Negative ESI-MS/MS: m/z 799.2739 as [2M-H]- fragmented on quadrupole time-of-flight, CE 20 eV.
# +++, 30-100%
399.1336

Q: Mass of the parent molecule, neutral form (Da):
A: 400.1399
Q: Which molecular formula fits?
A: C22H19F3N2O2
Q: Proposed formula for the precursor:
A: C44H37F6N4O4-
